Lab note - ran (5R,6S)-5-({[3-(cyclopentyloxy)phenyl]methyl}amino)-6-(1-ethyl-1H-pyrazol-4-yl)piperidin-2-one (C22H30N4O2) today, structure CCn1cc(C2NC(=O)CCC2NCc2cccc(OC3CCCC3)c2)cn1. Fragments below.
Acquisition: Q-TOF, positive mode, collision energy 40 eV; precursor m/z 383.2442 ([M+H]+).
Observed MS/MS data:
#m/z Abundance
77.0387 5
79.0544 2
107.0498 100
109.0765 3
150.1032 4
164.1184 5
175.1125 31
191.1065 8
202.0863 7
208.1321 4
215.1190 2
239.1188 4
